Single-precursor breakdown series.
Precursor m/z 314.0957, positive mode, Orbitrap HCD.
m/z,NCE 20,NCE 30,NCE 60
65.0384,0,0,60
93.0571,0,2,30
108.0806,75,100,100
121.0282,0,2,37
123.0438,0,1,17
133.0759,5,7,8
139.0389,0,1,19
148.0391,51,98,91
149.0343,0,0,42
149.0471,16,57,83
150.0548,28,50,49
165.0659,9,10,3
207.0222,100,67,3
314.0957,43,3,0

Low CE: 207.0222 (C9H7N2O2S+) most intense. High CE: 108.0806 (C7H10N+) most intense.
Adduct	[M+H]+
Formula	C16H15N3O2S
Smiles	Cc1cccc(NC(=S)NN=Cc2ccc3c(c2)OCO3)c1
